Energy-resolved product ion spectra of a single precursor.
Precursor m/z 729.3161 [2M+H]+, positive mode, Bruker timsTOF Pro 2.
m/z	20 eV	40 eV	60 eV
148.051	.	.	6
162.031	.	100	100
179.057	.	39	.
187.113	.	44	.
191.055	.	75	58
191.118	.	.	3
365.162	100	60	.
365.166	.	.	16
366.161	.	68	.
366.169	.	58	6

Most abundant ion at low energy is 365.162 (C20H21N4O3+); at high energy it is 162.031 (C7H4N3O2+).
Major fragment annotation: 365.162 C20H21N4O3+, 187.113 C13H15O+, 179.057 C7H7N4O2+, 162.031 C7H4N3O2+. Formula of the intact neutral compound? C20H20N4O3. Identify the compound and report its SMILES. O=C(c1cnc2[nH]c(=O)[nH]c2c1)N1CC2(CCOCC2)C1c1ccccc1. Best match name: 6-{1-phenyl-7-oxa-2-azaspiro[3.5]nonane-2-carbonyl}-1H,2H,3H-imidazo[4,5-b]pyridin-2-one.
